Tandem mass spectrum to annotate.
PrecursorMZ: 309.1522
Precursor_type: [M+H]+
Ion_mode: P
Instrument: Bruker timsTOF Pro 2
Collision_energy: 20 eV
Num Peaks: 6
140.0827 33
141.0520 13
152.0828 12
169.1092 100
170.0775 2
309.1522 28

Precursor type [M+H]+; M(neutral) = 309.1522 - 1.0073 = 308.1449 Da.
formula_candidates=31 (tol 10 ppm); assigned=C15H18F2N4O; error=+0.2 ppm; rdbe=8
Assigned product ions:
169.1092 C7H13N4O+, loss of C8H6F2
152.0828 C7H10N3O+, loss of C8H9F2N
141.0520 C8H7F2+, loss of C7H12N4O
140.0827 C6H10N3O+, loss of C9H9F2N
Rough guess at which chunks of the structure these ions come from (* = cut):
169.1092 *NCc1nnc2n1CCOCC2
152.0828 *Cc1nnc2n1CCOCC2
141.0520 *C(C)c1ccc(F)cc1F
140.0827 *c1nnc2n1CCOCC2
Identification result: [(1S)-1-(2,4-difluorophenyl)ethyl]({5H,6H,8H,9H-[1,2,4]triazolo[4,3-d][1,4]oxazepin-3-yl}methyl)amine (C15H18F2N4O) with SMILES CC(NCc1nnc2n1CCOCC2)c1ccc(F)cc1F.
